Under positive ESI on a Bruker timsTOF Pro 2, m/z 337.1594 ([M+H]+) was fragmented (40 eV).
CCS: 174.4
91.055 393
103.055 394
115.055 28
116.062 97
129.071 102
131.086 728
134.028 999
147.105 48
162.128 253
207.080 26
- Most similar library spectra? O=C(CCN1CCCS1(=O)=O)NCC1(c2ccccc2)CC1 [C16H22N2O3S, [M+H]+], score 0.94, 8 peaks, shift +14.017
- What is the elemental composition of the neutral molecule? C17H24N2O3S
- Annotate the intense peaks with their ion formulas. 162.128 C11H16N+, 147.105 C10H13N+, 134.028 C4H8NO2S+, 131.086 C10H11+, 129.071 C10H9+, 116.062 C9H8+, 103.055 C8H7+, 91.055 C7H7+
- Any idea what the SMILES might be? N1(CCC(=O)N(C)CC2(c3ccccc3)CC2)CCCS1(=O)=O
